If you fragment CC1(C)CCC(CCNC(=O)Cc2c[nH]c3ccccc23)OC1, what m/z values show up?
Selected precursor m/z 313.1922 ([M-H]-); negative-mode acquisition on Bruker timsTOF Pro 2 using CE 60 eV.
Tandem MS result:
  116.051=23
  128.051=100
  130.067=68
  143.060=3
Ion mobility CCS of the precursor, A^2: 173.4
